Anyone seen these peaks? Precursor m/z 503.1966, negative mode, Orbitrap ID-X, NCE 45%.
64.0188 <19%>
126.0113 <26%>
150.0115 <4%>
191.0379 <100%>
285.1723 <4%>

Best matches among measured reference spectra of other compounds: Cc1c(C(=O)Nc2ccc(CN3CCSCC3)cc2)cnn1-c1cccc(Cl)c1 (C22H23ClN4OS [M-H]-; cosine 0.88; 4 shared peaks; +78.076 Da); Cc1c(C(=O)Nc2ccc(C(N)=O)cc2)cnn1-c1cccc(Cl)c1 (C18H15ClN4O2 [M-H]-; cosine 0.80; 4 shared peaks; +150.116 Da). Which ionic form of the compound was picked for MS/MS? [M-H]-. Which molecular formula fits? C27H29ClN6O2. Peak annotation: 285.1723 C16H21N4O-, 191.0379 C10H8ClN2-, 64.0188 C4H2N-. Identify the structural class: Benzenoids > Benzene and substituted derivatives > Anilides. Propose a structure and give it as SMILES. C1CN(c2ccc(NC(=O)c3cnn(-c4ccc(Cl)cc4)c3C)cc2C#N)CCC1N1CCOCC1.
